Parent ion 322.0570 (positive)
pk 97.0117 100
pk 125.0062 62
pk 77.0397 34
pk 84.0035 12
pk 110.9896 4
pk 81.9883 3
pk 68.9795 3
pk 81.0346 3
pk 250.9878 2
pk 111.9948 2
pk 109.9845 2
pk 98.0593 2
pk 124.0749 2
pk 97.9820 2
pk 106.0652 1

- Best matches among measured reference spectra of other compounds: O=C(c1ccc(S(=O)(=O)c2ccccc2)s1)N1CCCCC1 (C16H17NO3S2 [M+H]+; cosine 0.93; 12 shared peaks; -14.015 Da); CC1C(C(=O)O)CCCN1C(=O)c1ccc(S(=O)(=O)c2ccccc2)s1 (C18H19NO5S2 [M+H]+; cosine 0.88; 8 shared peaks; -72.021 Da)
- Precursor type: [M+H]+
- MONOISOTOPIC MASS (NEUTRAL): 321.0493
- Candidate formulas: C13H9F2N5OS (+0.4 ppm), C15H15NO3S2 (+1.2 ppm), C13H12N3O5P (-5.4 ppm), C14H18Cl2FNS (-7.4 ppm); 73 CHNOPSFCl formulas within 10 ppm
- What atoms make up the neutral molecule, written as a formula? C15H15NO3S2
- Key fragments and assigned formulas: 125.0062 C6H5OS+; 110.9896 C5H3OS+; 97.0117 C5H5S+; 84.0035 C4H4S+; 81.9883 C4H2S+; 77.0397 C6H5+
- Functional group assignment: amide, sulfone, benzene ring, pyrrolidine, thiophene
- Annotation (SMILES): O=C(c1ccc(S(=O)(=O)c2ccccc2)s1)N1CCCC1
- Instrument: Bruker timsTOF Pro 2
- Collision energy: 60 eV
- Collision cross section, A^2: 175.8
